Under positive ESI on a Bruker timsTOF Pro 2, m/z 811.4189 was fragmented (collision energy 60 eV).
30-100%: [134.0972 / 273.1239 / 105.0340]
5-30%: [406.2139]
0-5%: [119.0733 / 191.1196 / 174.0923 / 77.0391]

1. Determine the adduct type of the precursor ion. [2M+H]+
2. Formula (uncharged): C24H27N3O3
3. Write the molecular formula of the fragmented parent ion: C48H55N6O6+
4. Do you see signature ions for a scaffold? 105.0340 = benzoyl
5. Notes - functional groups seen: amide; lactam; benzene ring; piperazine
6. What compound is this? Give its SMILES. CCc1ccccc1N1CC(C(=O)N2CCN(C(=O)c3ccccc3)CC2)CC1=O
